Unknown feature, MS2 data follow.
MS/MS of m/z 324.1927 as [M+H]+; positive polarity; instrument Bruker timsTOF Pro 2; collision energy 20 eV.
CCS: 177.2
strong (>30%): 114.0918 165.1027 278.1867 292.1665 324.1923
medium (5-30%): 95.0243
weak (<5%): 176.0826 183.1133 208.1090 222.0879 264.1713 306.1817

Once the [M+H]+ adduct is accounted for, M = 324.1927 - 1.0073 = 323.1854 Da.
Note: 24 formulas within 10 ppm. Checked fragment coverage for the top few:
C9H25N9O2S +0.7 ppm, 75%
C16H25N3O4 +2.8 ppm, 100%
C11H26ClN7O2 +5.5 ppm, 74%
C9H22FN9O3 +7.6 ppm, 75%
Final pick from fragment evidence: C16H25N3O4, at +2.8 ppm, RDBE 6.
Identify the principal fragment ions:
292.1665 C15H22N3O3+, loss of methanol (CH4O)
278.1867 C15H24N3O2+, loss of formic acid (or H2O + CO) (CH2O2)
165.1027 C9H13N2O+, loss of C7H13NO3
114.0918 C6H12NO+, loss of C10H14N2O3
95.0243 C4H3N2O+, loss of C12H23NO3
ID: CCC(CC)n1ccc(C(=O)N2CCCC2(COC)C(=O)O)n1  FORMULA: C16H25N3O4
